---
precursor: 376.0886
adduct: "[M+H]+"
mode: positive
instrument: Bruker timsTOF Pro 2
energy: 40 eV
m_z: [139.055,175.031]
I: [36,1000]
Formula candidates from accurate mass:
C18H18ClN3O2S (+1.3 ppm), C16H14F5N3S (-4.1 ppm), C10H15FN9O2PS (+5.9 ppm); 135 CHNOPSFCl formulas within 10 ppm
What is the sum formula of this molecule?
C18H18ClN3O2S
Neutral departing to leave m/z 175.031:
C7H11N3O2S
Ring/double-bond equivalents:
11
Give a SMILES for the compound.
O=c1[nH]nc(SCc2cc(Cl)cc3ccccc23)n1CC1CCCO1
